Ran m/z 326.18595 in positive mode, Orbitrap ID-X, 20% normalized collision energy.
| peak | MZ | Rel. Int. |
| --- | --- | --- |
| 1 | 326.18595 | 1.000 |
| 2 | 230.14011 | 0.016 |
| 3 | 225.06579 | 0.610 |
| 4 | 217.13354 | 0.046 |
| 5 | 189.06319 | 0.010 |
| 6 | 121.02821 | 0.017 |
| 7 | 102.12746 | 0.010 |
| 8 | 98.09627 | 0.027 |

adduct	[M+H]+
neutral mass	325.1790
formula	C19H23N3O2
fragments	225.06579 C13H9N2O2+; 217.13354 C13H17N2O+
name	N-{4-[(dipropylamino)carbonyl]phenyl}isonicotinamide
smiles	c1cc(C(=O)Nc2ccc(C(=O)N(CCC)CCC)cc2)ccn1
